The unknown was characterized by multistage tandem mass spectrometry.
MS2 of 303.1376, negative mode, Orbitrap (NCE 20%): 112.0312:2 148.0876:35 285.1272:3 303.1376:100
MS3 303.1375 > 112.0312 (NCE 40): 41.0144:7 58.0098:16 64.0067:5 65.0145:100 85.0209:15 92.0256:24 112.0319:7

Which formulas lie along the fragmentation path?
C14H16FN6O- -(C10H13N3O)-> C4H3FN3-
{"adduct": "[M-H]-", "formula": "C14H17FN6O", "smiles": "Fc1cnc(NCC2CCC(c3nc(C4CC4)n[nH]3)O2)nc1"}
